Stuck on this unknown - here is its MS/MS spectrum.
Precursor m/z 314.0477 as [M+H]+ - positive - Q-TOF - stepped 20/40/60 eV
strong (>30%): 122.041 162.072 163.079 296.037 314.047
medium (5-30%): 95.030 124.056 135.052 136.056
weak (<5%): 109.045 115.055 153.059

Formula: C11H11F4NO3S
Name: (3R)-1-(4-fluoro-2-trifluoromethanesulfonylphenyl)pyrrolidin-3-ol
Smiles: O=S(=O)(c1cc(F)ccc1N1CCC(O)C1)C(F)(F)F
